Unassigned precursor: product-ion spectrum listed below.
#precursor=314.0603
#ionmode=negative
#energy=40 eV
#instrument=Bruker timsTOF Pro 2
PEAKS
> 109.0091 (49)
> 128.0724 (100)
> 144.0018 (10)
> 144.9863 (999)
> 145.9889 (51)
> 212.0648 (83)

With [M-H]- as the ion type, we get M = 314.0603 + 1.0073 = 315.0676.
Mass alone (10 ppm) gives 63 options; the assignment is C14H15ClFNO4, error +0.7 ppm, RDBE 7.
Interpretation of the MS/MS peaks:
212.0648 C11H12ClFN-, loss of C3H2O4
144.9863 C6H3ClFO-, loss of C8H11NO3
128.0724 C6H10NO2-, loss of C8H4ClFO2
109.0091 C6H2FO-, loss of C8H12ClNO3
Matched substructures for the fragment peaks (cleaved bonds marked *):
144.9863 *Oc1ccc(F)c(Cl)c1
128.0724 *N1CCCC(C(=O)O)C1
109.0091 *Oc1ccc(F)c(*)c1
Formula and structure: C14H15ClFNO4; O=C(O)C1CCCN(C(=O)COc2ccc(F)c(Cl)c2)C1
